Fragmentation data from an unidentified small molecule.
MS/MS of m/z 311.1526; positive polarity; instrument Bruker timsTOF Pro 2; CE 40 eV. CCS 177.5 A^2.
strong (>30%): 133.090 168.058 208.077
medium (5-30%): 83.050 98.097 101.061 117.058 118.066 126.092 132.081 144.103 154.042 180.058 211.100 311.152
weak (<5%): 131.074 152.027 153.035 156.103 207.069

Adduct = [M+H]+
Neutral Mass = 310.1448
Precursor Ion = C16H24ClN2O2+
Fragments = 168.058 C9H11ClN+, 133.090 C9H11N+, 126.092 C7H12NO+
Formula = C16H23ClN2O2
Rdbe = 6
Groups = carboxylic acid; tertiary amine; aniline nitrogen; benzene ring; piperazine; aryl chloride
Smiles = C1CN(c2cc(Cl)ccc2C)CCN1CCCCC(=O)O
